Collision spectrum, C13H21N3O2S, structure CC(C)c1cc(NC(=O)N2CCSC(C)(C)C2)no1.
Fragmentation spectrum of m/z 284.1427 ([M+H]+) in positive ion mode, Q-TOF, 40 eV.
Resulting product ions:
> Peak: 69.009, Intensity: 3 "C2HN2O+"
> Peak: 69.993, Intensity: 8
> Peak: 72.081, Intensity: 24 "C4H10N+"
> Peak: 81.070, Intensity: 4 "C6H9+"
> Peak: 82.065, Intensity: 4 "C5H8N+"
> Peak: 87.026, Intensity: 42 "C4H7S+"
> Peak: 102.038, Intensity: 3 "C4H8NS+"
> Peak: 104.017, Intensity: 2 "C3H6NOS+"
> Peak: 111.019, Intensity: 2 "C4H3N2O2+"
> Peak: 115.058, Intensity: 23 "C6H11S+"
> Peak: 116.057, Intensity: 3
> Peak: 127.087, Intensity: 7 "C6H11N2O+"
> Peak: 130.069, Intensity: 9 "C6H12NS+"
> Peak: 132.085, Intensity: 17 "C6H14NS+"
> Peak: 153.067, Intensity: 100 "C7H9N2O2+"
> Peak: 158.064, Intensity: 3 "C7H12NOS+"
CCS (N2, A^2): 169.7
